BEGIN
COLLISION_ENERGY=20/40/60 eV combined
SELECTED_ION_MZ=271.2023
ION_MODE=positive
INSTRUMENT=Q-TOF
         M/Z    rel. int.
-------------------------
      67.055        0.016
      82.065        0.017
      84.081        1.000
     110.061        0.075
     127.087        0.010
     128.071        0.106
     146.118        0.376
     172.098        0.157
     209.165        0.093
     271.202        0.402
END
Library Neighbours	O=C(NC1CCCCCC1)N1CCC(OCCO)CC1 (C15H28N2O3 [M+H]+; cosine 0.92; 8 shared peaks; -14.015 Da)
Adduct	[M+H]+
Formula	C14H26N2O3
Precursor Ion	C14H27N2O3+
Fragments	209.165 C12H21N2O+, 172.098 C8H14NO3+, 146.118 C7H16NO2+, 128.071 C6H10NO2+, 84.081 C5H10N+
Rdbe	3
Smiles	CC1(CNC(=O)N2CCCC(OCCO)C2)CCC1
